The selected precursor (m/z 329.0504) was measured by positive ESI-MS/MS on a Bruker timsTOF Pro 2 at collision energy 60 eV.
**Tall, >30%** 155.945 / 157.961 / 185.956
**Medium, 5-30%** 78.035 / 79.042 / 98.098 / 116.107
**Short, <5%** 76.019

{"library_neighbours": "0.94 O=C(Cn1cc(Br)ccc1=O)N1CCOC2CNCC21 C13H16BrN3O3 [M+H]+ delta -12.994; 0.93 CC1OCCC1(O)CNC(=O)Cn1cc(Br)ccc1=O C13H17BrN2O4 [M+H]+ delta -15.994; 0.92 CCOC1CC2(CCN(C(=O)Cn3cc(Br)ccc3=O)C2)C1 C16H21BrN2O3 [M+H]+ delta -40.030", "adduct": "[M+H]+", "formula": "C13H17BrN2O3", "fragments": "185.956 C6H5BrNO+; 157.961 C5H5BrN+; 155.945 C5H3BrN+; 79.042 C5H5N+; 78.035 C5H4N+", "groups": "amide, alcohol, pyridine, aryl bromide", "smiles": "O=C(Cn1cc(Br)ccc1=O)N1CCCC(O)CC1"}
